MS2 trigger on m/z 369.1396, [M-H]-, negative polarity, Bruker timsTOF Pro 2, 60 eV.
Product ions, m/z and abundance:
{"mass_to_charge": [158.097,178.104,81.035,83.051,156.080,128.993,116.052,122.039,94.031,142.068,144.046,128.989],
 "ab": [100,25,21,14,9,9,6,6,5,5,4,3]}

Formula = C18H24ClFN2O3
Fragments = 178.104 C11H13FN-, 158.097 C11H12N-, 81.035 C5H5O-
Smiles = CC(C)CN(Cc1ccc(F)c(Cl)c1)C(=O)C1CCC(C(=O)O)NC1
